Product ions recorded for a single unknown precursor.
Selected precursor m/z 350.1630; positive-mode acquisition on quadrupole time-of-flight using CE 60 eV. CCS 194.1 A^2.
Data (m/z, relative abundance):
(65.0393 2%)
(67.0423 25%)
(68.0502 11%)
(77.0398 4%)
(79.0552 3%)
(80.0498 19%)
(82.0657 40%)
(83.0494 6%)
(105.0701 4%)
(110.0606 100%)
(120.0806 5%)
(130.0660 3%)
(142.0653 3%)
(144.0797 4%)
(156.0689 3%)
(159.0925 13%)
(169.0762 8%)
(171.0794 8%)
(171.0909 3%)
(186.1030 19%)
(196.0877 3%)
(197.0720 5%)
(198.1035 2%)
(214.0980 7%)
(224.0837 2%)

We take [M+Na]+, so the intact neutral weighs 350.1630 - 22.9892 = 327.1738 Da.
Mass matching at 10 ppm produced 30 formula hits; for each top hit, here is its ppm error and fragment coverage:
C12H19F2N9 +1.9 ppm, 96%
C19H22FN3O -2.8 ppm, 100%
C17H27FNO2P -7.8 ppm, 99%
The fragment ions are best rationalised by C19H22FN3O (delta -2.8 ppm, RDBE 10).
Annotated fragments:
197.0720 C12H9N2O+, loss of C7H13FNNa
186.1030 C11H12N3+, loss of C8H10FNaO
120.0806 C8H10N+, loss of C11H12FN2NaO
110.0606 C6H8NO+, loss of C13H14FN2Na
83.0494 C5H7O+, loss of C14H15FN3Na
82.0657 C5H8N+, loss of C14H14FN2NaO
80.0498 C5H6N+, loss of C14H16FN2NaO
68.0502 C4H6N+, loss of C15H16FN2NaO
67.0423 C4H5N+, loss of C15H17FN2NaO
Fragment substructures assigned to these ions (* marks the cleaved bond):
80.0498 *c1ccc(*)nc1
Correct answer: Cc1ccc(CN(C)C(=O)NC2CCCc3ccc(F)cc32)nc1 with formula C19H22FN3O
